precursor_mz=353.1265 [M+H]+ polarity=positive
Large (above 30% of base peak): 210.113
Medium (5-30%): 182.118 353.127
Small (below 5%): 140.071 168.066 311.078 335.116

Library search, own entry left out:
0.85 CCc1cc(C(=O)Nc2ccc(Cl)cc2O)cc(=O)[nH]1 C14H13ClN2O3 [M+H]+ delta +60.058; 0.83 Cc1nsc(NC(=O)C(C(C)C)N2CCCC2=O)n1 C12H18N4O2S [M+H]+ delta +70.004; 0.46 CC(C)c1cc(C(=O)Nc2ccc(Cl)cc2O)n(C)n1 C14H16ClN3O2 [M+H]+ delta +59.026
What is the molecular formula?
C17H21ClN2O4
Identify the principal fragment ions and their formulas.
210.113 C11H16NO3+, 182.118 C10H16NO2+
Structure, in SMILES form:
CC1CC(N2CCC(C(=O)Nc3cc(Cl)ccc3O)CC2)C(=O)O1
Q: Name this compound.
N-(5-chloro-2-hydroxyphenyl)-1-(5-methyl-2-oxooxolan-3-yl)piperidine-4-carboxamide
MS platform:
Bruker timsTOF Pro 2
Energy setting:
20 eV
Collision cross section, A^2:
186.1
